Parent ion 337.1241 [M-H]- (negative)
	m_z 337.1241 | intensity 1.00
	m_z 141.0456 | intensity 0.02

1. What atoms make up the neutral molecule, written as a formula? C17H18N6S
2. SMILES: c1ccc2cc(-c3nn4c(CN5CCCCC5)nnc4s3)[nH]c2c1
3. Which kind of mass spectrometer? Orbitrap ID-X
4. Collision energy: 20% (normalized)
